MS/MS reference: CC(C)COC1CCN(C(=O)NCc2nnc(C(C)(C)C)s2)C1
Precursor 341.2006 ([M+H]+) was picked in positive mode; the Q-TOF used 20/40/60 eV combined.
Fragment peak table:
Peak: 70.0658, Intensity: 3
Peak: 77.0393, Intensity: 5
Peak: 91.0549, Intensity: 5
Peak: 93.0705, Intensity: 10
Peak: 99.0270, Intensity: 3
Peak: 112.0347, Intensity: 2
Peak: 127.0582, Intensity: 11
Peak: 144.1388, Intensity: 83
Peak: 155.0643, Intensity: 6
Peak: 170.1182, Intensity: 4
Peak: 198.0702, Intensity: 100
Peak: 341.2012, Intensity: 23
Collision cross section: 190.3
